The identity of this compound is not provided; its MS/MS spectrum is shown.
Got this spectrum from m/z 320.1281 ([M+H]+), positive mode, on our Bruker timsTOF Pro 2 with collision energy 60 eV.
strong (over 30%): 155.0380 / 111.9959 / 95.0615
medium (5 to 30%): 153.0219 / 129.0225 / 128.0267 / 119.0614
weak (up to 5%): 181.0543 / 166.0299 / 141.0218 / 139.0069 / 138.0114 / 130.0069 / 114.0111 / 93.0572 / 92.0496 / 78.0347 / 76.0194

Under [M+H]+, neutral M equals 320.1281 - 1.0073 = 319.1208 Da.
Taking C15H18ClN5O from the 49 candidates at 10 ppm (+2.6 ppm error, RDBE 9).
Reading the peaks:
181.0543 C9H10ClN2+, loss of C6H9N3O
155.0380 C7H8ClN2+, loss of C8H11N3O
153.0219 C7H6ClN2+, loss of C8H13N3O
138.0114 C7H5ClN+, loss of C8H14N4O
129.0225 C5H6ClN2+, loss of C10H13N3O
111.9959 C5H3ClN+, loss of C10H16N4O
95.0615 C5H7N2+, loss of C10H12ClN3O
Fragment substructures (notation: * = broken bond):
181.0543 *CCN(CC*)c1ccc(Cl)cn1
129.0225 *N(*)c1ccc(Cl)cn1
111.9959 *c1ccc(Cl)cn1
95.0615 *Cc1cnn(C)c1
Result: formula C15H18ClN5O, SMILES Cn1cc(CC(=O)N2CCN(c3ccc(Cl)cn3)CC2)cn1
